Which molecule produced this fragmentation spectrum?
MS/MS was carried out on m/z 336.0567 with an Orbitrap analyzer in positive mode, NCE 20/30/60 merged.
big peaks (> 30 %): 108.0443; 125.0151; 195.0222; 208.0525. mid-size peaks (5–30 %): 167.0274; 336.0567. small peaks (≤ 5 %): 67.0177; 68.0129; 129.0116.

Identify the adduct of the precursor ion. [M+H]+
Formula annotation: C15H14ClN3O2S
Molecular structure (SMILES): O=C(CC1CSc2nccc(=O)n21)NCc1ccccc1Cl
